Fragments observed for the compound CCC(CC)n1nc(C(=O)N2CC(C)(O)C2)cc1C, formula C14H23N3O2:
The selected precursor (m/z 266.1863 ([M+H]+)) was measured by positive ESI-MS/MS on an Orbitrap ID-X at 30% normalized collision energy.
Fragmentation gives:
[70.065, 12%] (C4H8N+)
[109.039, 88%] (C5H5N2O+)
[127.050, 32%]
[179.118, 100%] (C10H15N2O+)
[182.154, 28%]
[196.108, 42%] (C9H14N3O2+)
[197.128, 93%]
[266.187, 25%] (C14H24N3O2+)
